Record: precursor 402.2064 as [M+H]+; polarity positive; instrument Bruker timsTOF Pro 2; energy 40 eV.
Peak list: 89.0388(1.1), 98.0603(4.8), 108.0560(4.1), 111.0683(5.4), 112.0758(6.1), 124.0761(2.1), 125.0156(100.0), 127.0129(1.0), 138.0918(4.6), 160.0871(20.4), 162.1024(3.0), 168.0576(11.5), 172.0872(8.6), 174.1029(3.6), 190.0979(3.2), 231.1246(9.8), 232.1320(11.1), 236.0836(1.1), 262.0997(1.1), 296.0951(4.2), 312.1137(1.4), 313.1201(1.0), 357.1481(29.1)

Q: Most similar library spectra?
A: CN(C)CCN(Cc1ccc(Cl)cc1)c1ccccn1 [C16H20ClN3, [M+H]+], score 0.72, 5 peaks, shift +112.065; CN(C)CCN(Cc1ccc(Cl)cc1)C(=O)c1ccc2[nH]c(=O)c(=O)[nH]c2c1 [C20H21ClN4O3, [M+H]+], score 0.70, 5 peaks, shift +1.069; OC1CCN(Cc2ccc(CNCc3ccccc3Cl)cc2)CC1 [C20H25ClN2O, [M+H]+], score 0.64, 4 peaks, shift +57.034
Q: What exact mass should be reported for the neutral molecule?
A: 401.1982
Q: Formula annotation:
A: C21H28ClN5O
Q: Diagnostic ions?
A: 125.0156 = chlorobenzyl
Q: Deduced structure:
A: CN(C)CCN(Cc1cccc(Cl)c1)C(=O)C1CCN(c2cnccn2)CC1
